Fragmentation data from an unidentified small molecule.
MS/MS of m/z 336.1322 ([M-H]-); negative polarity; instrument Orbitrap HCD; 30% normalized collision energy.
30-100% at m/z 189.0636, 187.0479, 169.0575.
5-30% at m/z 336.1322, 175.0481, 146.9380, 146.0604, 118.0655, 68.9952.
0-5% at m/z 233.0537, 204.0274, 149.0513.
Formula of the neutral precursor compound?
C17H18F3N3O
Give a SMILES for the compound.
CC(NC(=O)Cn1nc(C(F)(F)F)cc1C1CC1)c1ccccc1
